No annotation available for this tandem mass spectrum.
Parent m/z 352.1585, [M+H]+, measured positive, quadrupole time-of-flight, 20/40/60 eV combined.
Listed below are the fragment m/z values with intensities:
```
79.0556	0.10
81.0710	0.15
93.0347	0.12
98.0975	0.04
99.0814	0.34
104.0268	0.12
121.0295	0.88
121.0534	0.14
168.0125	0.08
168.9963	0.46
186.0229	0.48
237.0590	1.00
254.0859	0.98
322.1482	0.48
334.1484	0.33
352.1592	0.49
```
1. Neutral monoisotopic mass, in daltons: 351.1504
2. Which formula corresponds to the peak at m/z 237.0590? C12H13O3S+
3. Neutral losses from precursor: CH2O (formaldehyde) to 322.1482
4. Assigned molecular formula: C18H25NO4S
5. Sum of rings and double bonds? 7
6. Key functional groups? amide; sulfone; alcohol; benzene ring
7. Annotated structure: O=C(NCC1(CCO)CC1)c1ccc(S(=O)(=O)C2CCCC2)cc1
